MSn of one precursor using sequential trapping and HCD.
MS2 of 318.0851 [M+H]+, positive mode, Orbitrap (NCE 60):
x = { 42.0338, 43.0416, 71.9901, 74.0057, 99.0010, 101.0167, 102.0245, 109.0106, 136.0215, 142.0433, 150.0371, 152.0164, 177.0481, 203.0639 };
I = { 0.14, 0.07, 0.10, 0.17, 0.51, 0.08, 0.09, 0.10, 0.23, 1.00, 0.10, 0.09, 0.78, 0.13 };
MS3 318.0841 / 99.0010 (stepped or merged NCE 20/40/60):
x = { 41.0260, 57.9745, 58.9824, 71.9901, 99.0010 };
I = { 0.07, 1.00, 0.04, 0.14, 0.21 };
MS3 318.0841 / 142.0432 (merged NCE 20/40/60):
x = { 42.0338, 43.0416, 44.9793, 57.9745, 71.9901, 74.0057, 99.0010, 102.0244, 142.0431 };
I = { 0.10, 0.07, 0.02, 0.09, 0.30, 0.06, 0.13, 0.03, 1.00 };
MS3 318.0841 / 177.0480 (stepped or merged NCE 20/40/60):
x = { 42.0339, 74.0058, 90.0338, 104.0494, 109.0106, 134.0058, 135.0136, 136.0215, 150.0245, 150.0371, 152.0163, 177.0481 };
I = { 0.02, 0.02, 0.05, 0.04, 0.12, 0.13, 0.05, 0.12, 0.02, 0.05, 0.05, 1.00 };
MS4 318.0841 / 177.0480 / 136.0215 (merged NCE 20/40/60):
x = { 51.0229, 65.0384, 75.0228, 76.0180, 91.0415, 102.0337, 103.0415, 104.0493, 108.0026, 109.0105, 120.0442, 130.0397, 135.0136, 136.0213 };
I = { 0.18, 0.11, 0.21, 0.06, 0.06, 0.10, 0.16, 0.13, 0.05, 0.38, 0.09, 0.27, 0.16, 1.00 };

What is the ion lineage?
C14H16N5S2+, minus C11H13N3S gives C3H3N2S+
C14H16N5S2+, minus C9H8N2S gives C5H8N3S+
C14H16N5S2+, minus C5H7N3S gives C9H9N2S+, minus C2H3N gives C7H6NS+
Formula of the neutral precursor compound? C14H15N5S2
Structure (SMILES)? Cc1nnc(N2CCN(c3nsc4ccccc34)CC2)s1
